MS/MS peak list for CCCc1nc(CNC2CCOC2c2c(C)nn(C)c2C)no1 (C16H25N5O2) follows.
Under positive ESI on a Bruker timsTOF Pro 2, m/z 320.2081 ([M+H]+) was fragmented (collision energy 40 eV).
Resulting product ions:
over 30%: 123.0922 [C7H11N2+] | 5 to 30%: 111.0923 [C6H11N2+]; 151.0871 [C8H11N2O+]; 98.0602 [C5H8NO+]; 179.1205 [C10H15N2O+]; 149.1079 [C9H13N2+]; 162.1044 [C9H12N3+]
